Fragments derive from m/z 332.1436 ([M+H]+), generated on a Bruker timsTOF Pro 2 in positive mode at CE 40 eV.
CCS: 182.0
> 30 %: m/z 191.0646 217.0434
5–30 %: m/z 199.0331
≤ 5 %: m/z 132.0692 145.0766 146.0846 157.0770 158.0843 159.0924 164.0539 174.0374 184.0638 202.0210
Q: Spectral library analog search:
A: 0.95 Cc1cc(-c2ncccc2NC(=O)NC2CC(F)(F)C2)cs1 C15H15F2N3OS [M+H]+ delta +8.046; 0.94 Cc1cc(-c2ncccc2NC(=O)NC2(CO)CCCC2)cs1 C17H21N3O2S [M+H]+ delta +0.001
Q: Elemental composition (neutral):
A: C17H21N3O2S
Q: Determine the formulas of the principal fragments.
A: 217.0434 C11H9N2OS+, 199.0331 C11H7N2S+, 191.0646 C10H11N2S+, 184.0638 C11H8N2O+
Q: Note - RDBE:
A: 9
Q: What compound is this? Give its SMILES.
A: Cc1ccc(-c2ncccc2NC(=O)NC2CCCOCC2)s1
